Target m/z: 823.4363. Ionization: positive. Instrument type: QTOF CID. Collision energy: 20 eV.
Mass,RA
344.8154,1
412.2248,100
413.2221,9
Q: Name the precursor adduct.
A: [2M+H]+
Q: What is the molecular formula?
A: C23H29N3O4
Q: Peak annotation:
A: 412.2248 C23H30N3O4+
